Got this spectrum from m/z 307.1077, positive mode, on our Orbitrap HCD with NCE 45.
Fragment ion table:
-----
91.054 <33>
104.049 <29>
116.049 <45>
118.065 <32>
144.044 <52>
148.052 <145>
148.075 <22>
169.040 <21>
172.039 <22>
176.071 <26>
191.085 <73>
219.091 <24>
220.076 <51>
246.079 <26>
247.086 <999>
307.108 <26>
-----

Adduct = [M+H]+
Formula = C18H14N2O3
Smiles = COC(=O)Cn1nc(-c2ccccc2)c2oc3ccccc3c21
